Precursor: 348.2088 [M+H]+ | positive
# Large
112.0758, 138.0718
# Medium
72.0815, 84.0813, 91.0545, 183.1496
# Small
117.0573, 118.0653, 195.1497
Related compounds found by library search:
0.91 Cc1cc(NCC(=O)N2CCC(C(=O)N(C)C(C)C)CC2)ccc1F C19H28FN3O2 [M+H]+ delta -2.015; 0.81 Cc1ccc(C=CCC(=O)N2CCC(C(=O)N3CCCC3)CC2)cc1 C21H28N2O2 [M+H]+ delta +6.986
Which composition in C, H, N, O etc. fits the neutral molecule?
C19H26FN3O2
Peak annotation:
183.1496 C10H19N2O+; 138.0718 C8H9FN+; 112.0758 C6H10NO+; 91.0545 C7H7+; 84.0813 C5H10N+; 72.0815 C4H10N+
List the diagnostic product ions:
84.0813 = tetrahydropyridinium (piperidine type)
Please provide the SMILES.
Cc1cccc(NCC(=O)N2CCC(C(=O)N3CCCC3)CC2)c1F
Give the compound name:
2-[(2-fluoro-3-methylphenyl)amino]-1-[4-(pyrrolidine-1-carbonyl)piperidin-1-yl]ethan-1-one
Instrument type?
Bruker timsTOF Pro 2
Energy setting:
40 eV
CCS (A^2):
182.7
